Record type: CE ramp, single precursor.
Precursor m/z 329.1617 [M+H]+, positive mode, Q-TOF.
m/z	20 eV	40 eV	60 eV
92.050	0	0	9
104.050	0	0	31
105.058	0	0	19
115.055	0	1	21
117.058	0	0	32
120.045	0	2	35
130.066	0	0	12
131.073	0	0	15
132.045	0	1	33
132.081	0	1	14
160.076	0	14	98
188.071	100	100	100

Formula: C17H20N4O3
Smiles: C1CCC(=O)N1c1ccc(C(=O)NC(C)(C)c2nc(C)no2)cc1
Name: N-[2-(3-methyl-1,2,4-oxadiazol-5-yl)propan-2-yl]-4-(2-oxopyrrolidin-1-yl)benzamide
